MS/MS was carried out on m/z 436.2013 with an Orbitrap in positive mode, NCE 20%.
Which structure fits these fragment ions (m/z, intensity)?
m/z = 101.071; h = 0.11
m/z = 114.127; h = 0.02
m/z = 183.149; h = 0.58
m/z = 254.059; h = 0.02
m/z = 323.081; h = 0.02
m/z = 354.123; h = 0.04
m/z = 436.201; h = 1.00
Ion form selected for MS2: [M+H]+
Monoisotopic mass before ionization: 435.1940
What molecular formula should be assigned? C20H29N5O4S
Proposed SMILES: c1(-c2nnc(C(=O)NCCN(C)C3CCCCC3)o2)ccc(S(=O)(=O)N(C)C)cc1
State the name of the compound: N-{2-[CYCLOHEXYL(METHYL)AMINO]ETHYL}-5-[4-(DIMETHYLSULFAMOYL)PHENYL]-1,3,4-OXADIAZOLE-2-CARBOXAMIDE
